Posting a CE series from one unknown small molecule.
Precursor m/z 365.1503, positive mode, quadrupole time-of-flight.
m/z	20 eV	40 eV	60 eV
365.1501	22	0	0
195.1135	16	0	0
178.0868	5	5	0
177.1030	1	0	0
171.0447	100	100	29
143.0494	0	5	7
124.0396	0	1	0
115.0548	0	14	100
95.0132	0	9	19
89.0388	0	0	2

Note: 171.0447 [C11H7O2+] is the top peak at low CE, replaced by 115.0548 [C9H7+] once the energy is high.
ADDUCT	[M+H]+
FRAGMENTS	195.1135 C10H15N2O2+; 171.0447 C11H7O2+; 115.0548 C9H7+; 95.0132 C5H3O2+
FORMULA	C21H20N2O4
SMILES	c12ccccc1cc(C(=O)NC1CCN(C(=O)c3ccco3)CC1)c(O)c2
